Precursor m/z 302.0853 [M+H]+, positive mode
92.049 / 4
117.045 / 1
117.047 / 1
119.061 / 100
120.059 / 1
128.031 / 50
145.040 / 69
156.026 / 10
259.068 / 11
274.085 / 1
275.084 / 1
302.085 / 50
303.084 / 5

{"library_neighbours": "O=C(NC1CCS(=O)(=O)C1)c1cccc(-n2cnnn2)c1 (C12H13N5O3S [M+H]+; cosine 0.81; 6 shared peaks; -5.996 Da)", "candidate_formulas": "C14H9F2N5O (+1.7 ppm), C14H12FN5S (-5.7 ppm), C9H12FN7O2S (+7.6 ppm), C8H14ClF2N5O3 (+9.0 ppm); 45 CHNOPSFCl formulas within 10 ppm", "formula": "C14H9F2N5O", "precursor_ion": "C14H10F2N5O+", "groups": "amide, benzene ring, aryl fluoride", "smiles": "O=C(Nc1ccc(F)cc1F)c1ccc(-n2cnnn2)cc1", "name": "N-(2,4-difluorophenyl)-4-(1H-1,2,3,4-tetrazol-1-yl)benzamide", "instrument": "Bruker timsTOF Pro 2", "collision_energy": "20 eV", "ccs": "179.6"}
